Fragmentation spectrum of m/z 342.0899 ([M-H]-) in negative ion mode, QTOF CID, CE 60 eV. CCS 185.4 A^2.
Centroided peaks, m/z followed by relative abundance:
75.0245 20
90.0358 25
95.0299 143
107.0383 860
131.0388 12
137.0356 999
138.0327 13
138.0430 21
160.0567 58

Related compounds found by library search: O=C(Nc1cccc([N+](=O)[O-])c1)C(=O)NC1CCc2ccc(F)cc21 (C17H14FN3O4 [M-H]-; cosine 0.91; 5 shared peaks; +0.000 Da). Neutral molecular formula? C17H14FN3O4. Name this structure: N-[1-(3-fluorophenyl)cyclopropyl]-N'-(3-nitrophenyl)ethanediamide. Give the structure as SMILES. O=C(Nc1cccc([N+](=O)[O-])c1)C(=O)NC1(c2cccc(F)c2)CC1.
